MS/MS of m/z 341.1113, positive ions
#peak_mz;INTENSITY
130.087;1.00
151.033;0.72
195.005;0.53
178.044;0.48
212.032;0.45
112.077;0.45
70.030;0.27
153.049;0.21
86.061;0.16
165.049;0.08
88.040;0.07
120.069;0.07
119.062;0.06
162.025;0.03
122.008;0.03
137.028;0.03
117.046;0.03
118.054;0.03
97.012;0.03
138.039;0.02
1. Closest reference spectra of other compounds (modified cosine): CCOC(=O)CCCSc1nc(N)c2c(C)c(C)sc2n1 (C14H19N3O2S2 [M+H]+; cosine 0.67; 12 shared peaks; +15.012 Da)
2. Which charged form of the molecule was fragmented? [M+H]+
3. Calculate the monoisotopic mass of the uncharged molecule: 340.1028
4. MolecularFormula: C14H20N4O2S2
5. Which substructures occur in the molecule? amide; alcohol; thioether; thiophene; pyrimidine
6. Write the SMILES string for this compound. C(=O)(CCCSc1nc(N)c2c(C)c(C)sc2n1)NCCO
7. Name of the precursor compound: 4-({4-amino-5,6-dimethylthieno[2,3-d]pyrimidin-2-yl}sulfanyl)-N-(2-hydroxyethyl)butanamide
8. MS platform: Bruker timsTOF Pro 2
9. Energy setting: 60 eV
10. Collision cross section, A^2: 180.1
